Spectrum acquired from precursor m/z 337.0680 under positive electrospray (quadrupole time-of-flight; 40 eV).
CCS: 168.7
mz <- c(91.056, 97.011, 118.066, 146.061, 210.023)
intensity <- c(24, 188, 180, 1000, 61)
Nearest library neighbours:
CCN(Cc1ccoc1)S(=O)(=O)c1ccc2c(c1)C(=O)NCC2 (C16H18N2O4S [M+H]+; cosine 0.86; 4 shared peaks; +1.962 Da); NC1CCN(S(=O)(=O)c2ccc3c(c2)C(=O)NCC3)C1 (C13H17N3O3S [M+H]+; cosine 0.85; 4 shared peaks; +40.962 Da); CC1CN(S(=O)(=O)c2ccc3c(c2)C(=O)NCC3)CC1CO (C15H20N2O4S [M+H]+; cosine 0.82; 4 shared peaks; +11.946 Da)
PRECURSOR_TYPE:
[M+H]+
Best-fit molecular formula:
C15H16N2O3S2
Main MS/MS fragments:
210.023 C9H8NO3S+, 146.061 C9H8NO+, 118.066 C8H8N+, 97.011 C5H5S+
Structural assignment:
CN(Cc1ccsc1)S(=O)(=O)c1ccc2c(c1)C(=O)NCC2
